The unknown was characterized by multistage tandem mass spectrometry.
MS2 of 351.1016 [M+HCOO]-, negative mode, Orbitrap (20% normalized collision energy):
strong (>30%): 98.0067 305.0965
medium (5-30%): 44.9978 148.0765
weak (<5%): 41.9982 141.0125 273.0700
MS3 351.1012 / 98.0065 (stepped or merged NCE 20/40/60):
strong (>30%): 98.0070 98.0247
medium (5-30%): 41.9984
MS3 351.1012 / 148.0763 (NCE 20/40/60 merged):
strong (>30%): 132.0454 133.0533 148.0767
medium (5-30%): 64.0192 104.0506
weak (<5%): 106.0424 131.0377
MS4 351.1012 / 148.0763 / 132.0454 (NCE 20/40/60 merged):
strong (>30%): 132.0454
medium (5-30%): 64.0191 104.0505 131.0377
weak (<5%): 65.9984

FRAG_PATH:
C16H19N2O5S-, minus C12H15NO5 gives C4H4NS-
C16H19N2O5S-, minus C7H9NO4S gives C9H10NO-, minus CH4 gives C8H6NO-
{"formula": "C15H18N2O3S", "smiles": "COc1cccc(C(CNC(=O)Nc2cccs2)OC)c1"}
